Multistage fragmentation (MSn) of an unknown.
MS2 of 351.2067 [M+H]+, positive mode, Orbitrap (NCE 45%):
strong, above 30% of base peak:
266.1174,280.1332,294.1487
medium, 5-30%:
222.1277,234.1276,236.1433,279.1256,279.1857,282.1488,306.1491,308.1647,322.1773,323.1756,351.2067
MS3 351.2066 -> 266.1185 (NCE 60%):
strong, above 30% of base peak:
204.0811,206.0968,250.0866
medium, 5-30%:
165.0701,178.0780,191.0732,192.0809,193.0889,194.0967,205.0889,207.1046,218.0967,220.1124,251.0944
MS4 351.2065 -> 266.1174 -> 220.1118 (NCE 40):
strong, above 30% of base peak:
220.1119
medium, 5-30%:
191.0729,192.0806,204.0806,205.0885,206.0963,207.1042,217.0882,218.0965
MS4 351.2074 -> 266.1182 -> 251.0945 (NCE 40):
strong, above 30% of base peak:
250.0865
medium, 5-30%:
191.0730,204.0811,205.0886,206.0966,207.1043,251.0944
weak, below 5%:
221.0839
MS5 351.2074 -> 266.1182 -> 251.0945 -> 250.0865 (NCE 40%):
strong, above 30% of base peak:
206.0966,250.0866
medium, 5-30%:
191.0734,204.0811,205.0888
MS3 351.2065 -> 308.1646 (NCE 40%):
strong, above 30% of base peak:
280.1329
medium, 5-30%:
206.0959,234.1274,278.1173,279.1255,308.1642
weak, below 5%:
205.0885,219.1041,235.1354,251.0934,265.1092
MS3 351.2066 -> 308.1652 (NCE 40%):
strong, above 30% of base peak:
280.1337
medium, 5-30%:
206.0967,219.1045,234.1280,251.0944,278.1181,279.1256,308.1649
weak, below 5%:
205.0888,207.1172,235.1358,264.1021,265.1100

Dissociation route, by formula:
C22H27N2O2+ -(C5H11N)-> C17H16NO2+ -(CH2O2)-> C16H14N+
C22H27N2O2+ -(C5H11N)-> C17H16NO2+ -(CH3)-> C16H13NO2+ -(H)-> C16H12NO2+
C22H27N2O2+ -(C2H5N)-> C20H22NO2+
C22H27N2O2+ -(C2H5N)-> C20H22NO2+
Which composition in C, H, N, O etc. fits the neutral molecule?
C22H26N2O2
Which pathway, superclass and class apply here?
Alkaloids; Tryptophan alkaloids
Connectivity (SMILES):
C(C)C12C=C(C(=O)OCC)n3c4c(c5ccccc53)CCN(CCC1)C42
Can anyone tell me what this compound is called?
vinpocetine
